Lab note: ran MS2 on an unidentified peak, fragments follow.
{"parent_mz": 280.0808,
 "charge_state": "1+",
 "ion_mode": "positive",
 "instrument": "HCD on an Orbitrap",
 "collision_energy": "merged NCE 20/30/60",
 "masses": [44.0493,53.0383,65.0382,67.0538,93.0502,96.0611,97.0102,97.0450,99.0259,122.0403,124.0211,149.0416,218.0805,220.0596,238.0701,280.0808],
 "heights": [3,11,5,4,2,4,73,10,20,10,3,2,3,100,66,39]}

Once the [M+H-H2O]+ adduct is accounted for, M = 280.0808 + 17.0033 = 297.0841 Da.
Allowing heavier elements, C12H16BNO5S fits at -0.5 ppm (RDBE 6).
Product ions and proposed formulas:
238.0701 C10H13BNO3S+, loss of C2H2O
220.0596 C10H11BNO2S+, loss of acetic acid (C2H4O2)
99.0259 C5H7S+, loss of C7H8BNO4
97.0102 C5H5S+, loss of C7H10BNO4
53.0383 C4H5+, loss of C8H10BNO4S
Likely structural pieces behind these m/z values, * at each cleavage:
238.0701 *C1CCC(NC(=O)Cc2cccs2)B(O)O1
220.0596 *B1OC(*)CCC1NC(=O)Cc1cccs1
99.0259 *Cc1cccs1
97.0102 *Cc1cccs1
This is Vaborbactam (C12H16BNO5S): O=C(O)CC1CCC(NC(=O)Cc2cccs2)B(O)O1
